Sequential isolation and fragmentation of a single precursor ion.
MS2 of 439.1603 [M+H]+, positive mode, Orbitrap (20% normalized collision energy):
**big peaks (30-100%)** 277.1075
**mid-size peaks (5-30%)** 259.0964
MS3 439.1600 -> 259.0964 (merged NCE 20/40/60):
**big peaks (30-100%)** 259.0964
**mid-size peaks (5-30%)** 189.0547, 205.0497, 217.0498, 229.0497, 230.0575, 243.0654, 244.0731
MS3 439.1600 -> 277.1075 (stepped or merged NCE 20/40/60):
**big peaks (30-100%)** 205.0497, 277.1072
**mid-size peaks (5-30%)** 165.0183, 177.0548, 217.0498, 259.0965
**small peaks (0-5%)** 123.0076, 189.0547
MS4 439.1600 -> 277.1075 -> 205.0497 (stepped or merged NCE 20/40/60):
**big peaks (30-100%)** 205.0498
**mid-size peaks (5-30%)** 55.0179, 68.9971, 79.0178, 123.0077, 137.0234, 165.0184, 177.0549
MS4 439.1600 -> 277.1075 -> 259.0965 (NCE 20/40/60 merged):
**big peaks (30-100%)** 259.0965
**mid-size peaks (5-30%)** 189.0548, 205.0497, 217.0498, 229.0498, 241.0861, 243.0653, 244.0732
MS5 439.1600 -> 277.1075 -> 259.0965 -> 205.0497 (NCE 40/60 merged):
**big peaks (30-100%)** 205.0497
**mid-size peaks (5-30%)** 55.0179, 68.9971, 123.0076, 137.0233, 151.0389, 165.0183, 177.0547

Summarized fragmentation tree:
C21H27O10+ -(C6H12O6)-> C15H15O4+
C21H27O10+ -(C6H10O5)-> C15H17O5+ -(C4H8O)-> C11H9O4+
C21H27O10+ -(C6H10O5)-> C15H17O5+ -(H2O)-> C15H15O4+ -(C4H6)-> C11H9O4+
1. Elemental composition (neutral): C21H26O10
2. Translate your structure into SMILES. Cc1cc(=O)c2c(O)c3c(cc2o1)OC(C(C)(C)OC1OC(CO)C(O)C(O)C1O)C3
3. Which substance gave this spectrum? Monnieriside g
